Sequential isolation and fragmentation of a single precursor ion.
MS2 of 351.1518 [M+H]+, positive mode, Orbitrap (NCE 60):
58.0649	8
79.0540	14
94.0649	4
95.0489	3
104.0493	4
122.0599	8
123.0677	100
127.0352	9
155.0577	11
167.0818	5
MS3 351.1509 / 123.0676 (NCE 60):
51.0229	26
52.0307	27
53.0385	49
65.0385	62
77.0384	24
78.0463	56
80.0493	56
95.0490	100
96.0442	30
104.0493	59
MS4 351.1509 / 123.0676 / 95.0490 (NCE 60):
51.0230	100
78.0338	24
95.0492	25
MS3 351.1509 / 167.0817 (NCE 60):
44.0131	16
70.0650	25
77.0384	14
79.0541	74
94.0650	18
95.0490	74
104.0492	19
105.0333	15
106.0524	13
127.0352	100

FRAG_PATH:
C18H21F2N2O3+, minus C11H12F2NO2 gives C7H9NO+, minus CH2N gives C6H7O+
C18H21F2N2O3+, minus C10H10F2O gives C8H11N2O2+
{"formula": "C18H20F2N2O3", "smiles": "CCc1cc(C(=O)NC(CC)C(O)c2c(F)cccc2F)cc(=O)[nH]1"}
